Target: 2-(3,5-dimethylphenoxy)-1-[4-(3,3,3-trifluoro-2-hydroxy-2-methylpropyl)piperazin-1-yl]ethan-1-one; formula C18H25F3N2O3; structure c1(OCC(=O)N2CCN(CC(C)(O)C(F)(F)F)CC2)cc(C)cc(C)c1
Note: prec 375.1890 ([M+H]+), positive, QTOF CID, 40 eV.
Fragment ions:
# major [over 30%]
105.070 [C8H9+],135.081 [C9H11O+],156.064 [C5H9F3NO+],170.079 [C6H11F3NO+],182.079 [C7H11F3NO+],211.106 [C8H14F3N2O+],213.122 [C8H16F3N2O+],225.122 [C9H16F3N2O+]
# moderate [5 to 30%]
70.066 [C4H8N+],79.055,84.069 [C4H8N2+],98.084 [C5H10N2+],99.092 [C5H11N2+],107.086 [C8H11+],141.103 [C7H13N2O+],152.069 [C6H9F3N+],168.064 [C6H9F3NO+],169.071 [C6H10F3NO+],332.148 [C16H21F3NO3+],375.190 [C18H26F3N2O3+]
